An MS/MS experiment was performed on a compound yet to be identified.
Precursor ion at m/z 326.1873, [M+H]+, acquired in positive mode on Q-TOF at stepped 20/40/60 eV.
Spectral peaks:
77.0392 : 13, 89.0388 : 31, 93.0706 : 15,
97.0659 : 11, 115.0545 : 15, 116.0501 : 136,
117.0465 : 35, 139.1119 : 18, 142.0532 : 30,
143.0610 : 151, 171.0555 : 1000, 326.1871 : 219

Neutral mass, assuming [M+H]+: 326.1873 - 1.0073 = 325.1800 Da.
Tolerance 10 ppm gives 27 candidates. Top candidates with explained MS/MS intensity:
C19H23N3O2 +3.1 ppm, 98%
C9H21F2N9O2 +4.3 ppm, 74%
C11H27N5O4S +5.1 ppm, 73%
On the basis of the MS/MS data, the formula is C19H23N3O2 (+3.1 ppm; 10 rings and double bonds).
What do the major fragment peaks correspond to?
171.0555 C10H7N2O+, loss of C9H17NO
143.0610 C9H7N2+, loss of C10H17NO2
142.0532 C9H6N2+, loss of C10H18NO2
116.0501 C8H6N+, loss of C11H18N2O2
89.0388 C7H5+, loss of C12H19N3O2
Match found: C19H23N3O2 / CC1(C)C(NC(=O)c2ccc(-n3cccn3)cc2)C2CCCOC21
